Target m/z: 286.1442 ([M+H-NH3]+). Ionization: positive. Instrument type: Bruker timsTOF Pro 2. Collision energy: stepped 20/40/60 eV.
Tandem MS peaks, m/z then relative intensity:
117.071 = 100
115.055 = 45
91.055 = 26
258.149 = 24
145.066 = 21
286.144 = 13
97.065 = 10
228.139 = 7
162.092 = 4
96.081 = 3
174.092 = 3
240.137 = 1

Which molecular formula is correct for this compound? C17H22N2O3. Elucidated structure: NC(=O)C1(CNC(=O)C2(c3ccccc3)CC2)CCOCC1.
